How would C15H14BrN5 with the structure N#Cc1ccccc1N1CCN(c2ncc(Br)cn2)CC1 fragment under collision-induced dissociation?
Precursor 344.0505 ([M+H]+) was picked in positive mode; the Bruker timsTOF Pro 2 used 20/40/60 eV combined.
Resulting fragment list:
strong (>30%): 145.077 [C9H9N2+] 199.982 [C6H7BrN3+] 344.051 [C15H15BrN5+]
medium (5-30%): 77.039 [C6H5+] 118.065 [C8H8N+] 128.050 [C9H6N+] 144.079 154.066 [C11H8N+] 156.940 [C4H2BrN2+] 157.959 171.092 [C11H11N2+] 172.971 173.967 [C4H5BrN3+] 225.998 [C8H9BrN3+] 265.133 [C15H15N5+] 327.025 [C15H12BrN4+]
weak (<5%): 91.055 104.050 [C7H6N+] 226.995 [C7H8BrN4+]
